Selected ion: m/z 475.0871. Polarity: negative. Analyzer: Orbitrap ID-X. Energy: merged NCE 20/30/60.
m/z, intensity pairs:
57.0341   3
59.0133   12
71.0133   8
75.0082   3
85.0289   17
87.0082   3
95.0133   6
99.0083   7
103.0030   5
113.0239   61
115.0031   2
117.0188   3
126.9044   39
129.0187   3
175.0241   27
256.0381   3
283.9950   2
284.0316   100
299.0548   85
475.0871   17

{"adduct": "[M-H]-", "formula": "C22H20O12", "smiles": "O=C(O)C1OC(Oc2cc(O)c3c(=O)cc(-c4ccc(OC)c(O)c4)oc3c2)C(O)C(O)C1O", "name": "DiosMetin 7-O-beta-D-Glucuronide"}
